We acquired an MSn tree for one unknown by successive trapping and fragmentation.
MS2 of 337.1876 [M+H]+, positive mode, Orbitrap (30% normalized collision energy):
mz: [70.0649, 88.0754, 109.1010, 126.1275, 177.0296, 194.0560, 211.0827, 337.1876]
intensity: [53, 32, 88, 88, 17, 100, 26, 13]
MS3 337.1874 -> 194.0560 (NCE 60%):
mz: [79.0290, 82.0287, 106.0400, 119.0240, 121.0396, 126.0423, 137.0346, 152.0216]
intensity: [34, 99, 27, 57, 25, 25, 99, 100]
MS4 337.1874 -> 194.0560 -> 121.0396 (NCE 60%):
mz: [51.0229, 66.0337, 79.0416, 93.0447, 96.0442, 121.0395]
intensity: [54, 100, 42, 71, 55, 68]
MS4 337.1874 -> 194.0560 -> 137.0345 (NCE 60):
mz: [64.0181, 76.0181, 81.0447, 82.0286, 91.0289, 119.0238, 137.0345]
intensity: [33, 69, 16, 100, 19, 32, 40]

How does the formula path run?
C16H25N4O4+ -(C8H17NO)-> C8H8N3O3+ -(C2H3NO2)-> C6H5N2O+
C16H25N4O4+ -(C8H17NO)-> C8H8N3O3+ -(C2H3NO)-> C6H5N2O2+
Question: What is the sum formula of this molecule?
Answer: C16H24N4O4
Question: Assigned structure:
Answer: COc1ncc(NC(=O)NC2CC(C)(C)OC2(C)C)cc1C(N)=O
